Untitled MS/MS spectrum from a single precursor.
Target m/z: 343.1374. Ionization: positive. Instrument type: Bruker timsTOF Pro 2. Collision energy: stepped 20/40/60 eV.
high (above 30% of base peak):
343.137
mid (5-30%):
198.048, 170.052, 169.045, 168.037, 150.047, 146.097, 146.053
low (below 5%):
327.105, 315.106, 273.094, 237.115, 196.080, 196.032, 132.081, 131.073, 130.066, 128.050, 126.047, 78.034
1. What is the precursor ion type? [M+H]+
2. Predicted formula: C18H16F2N4O
3. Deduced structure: CC1CCN(C(=O)c2ccc3nnc(C(F)F)n3c2)c2ccccc21
